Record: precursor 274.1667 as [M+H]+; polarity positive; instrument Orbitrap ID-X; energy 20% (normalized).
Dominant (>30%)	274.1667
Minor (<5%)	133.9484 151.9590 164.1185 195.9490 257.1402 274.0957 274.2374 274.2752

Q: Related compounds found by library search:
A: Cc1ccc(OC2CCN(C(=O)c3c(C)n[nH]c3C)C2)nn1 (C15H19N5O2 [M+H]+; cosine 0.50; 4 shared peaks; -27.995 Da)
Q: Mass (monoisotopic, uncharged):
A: 273.1590
Q: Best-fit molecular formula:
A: C14H19N5O
Q: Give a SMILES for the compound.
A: Cc1cc(=O)[nH]c(CNc2cc(CC(C)C)ncn2)n1
